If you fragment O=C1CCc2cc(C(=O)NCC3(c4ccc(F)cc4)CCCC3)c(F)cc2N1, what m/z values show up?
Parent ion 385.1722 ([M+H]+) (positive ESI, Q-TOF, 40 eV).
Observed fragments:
big peaks at m/z 109.0451, 192.0463, 209.0730.
mid-size peaks at m/z 166.0669.
small peaks at m/z 81.0697, 135.0613.
